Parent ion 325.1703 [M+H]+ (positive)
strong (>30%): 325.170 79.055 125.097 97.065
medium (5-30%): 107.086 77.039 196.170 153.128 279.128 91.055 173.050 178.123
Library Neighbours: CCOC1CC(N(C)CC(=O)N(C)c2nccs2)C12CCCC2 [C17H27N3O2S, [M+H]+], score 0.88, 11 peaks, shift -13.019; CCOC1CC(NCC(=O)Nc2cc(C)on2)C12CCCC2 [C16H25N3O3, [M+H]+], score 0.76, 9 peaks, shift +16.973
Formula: C15H24N4O2S
Fragments: 125.097 C8H13O+; 97.065 C6H9O+; 79.055 C6H7+
Name: 2-({3-ethoxyspiro[3.4]octan-1-yl}(methyl)amino)-N-(1,3,4-thiadiazol-2-yl)acetamide
Smiles: CCOC1CC(N(C)CC(=O)Nc2nncs2)C12CCCC2
Instrument: Bruker timsTOF Pro 2
Collision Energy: stepped 20/40/60 eV
